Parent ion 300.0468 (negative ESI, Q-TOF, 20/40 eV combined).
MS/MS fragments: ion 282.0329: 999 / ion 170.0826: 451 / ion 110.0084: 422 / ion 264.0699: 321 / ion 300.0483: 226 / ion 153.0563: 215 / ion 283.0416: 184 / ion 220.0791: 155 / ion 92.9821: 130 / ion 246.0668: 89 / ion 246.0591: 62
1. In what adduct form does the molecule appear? [M-H]-
2. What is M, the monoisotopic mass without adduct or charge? 301.0539
3. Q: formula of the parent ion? C13H15ClNO3S-
4. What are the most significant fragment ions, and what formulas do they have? 283.0416 C13H14ClNO2S-; 264.0699 C13H14NO3S-; 170.0826 C8H12NO3-; 153.0563 C8H9O3-; 110.0084 C5H4NS-
5. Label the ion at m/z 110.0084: C5H4NS-
6. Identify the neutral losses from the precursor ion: ClH (hydrogen chloride) to 264.0699
7. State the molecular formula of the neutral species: C13H16ClNO3S
8. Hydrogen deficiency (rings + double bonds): 6
9. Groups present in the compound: carboxylic acid, amide, thiophene, aryl chloride
10. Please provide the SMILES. C1(C(=O)NCc2ccc(Cl)s2)CCC(C(=O)O)CC1
